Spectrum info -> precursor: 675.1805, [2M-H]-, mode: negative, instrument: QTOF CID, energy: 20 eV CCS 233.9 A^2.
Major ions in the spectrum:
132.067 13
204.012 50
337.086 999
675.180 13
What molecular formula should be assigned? C15H18N2O5S. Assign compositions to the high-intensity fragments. 337.086 C15H17N2O5S-, 204.012 C10H6NO2S-. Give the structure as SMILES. COCCN(CC(=O)O)C(=O)CC1Sc2ccccc2NC1=O.
